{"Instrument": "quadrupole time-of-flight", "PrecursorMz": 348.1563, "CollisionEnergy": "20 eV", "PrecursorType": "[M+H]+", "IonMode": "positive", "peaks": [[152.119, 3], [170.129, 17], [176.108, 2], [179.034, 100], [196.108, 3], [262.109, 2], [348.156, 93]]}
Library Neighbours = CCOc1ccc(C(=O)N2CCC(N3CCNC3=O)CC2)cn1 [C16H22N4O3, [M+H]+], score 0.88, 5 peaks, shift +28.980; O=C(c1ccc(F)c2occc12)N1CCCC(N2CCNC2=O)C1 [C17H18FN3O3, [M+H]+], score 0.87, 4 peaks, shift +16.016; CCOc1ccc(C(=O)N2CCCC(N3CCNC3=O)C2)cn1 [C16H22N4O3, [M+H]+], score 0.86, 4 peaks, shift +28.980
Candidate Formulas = C17H21N3O5 (+2.6 ppm), C20H26ClNS (+4.5 ppm), C9H24Cl2FN9 (-7.4 ppm), C16H24F2NO3P (+8.2 ppm), C11H26ClN3O7 (+8.9 ppm); 59 CHNOPSFCl formulas within 10 ppm
Formula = C17H21N3O5
Fragments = 196.108 C9H14N3O2+; 179.034 C9H7O4+; 170.129 C8H16N3O+
Smiles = O=C(O)COc1ccc(C(=O)N2CCCC(N3CCNC3=O)C2)cc1
